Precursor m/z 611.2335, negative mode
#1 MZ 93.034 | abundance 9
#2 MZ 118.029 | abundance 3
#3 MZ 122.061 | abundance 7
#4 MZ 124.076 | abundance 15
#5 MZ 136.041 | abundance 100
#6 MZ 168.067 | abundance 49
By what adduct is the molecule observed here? [2M-H]-. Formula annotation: C15H18N2O5. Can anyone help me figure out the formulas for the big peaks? 168.067 C8H10NO3-, 136.041 C7H6NO2-, 124.076 C7H10NO-. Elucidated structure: NC(=O)c1ccc(OCCC(=O)N2CCCC2C(=O)O)cc1. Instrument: Bruker timsTOF Pro 2. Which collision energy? 60 eV. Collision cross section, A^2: 248.1.
